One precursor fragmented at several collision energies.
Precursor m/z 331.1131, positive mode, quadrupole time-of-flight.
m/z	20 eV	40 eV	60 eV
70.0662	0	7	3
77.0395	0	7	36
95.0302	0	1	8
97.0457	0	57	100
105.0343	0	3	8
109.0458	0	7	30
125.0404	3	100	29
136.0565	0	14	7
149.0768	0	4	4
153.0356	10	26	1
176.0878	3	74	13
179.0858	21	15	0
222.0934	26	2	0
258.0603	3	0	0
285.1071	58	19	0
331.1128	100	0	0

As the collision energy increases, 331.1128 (C14H20FN2O4S+) gives way to 97.0457 (C6H6F+) as the dominant ion.
adduct: [M+H]+
formula: C14H19FN2O4S
smiles: CCNS(=O)(=O)C1CCN(C(C(=O)O)c2ccccc2F)C1
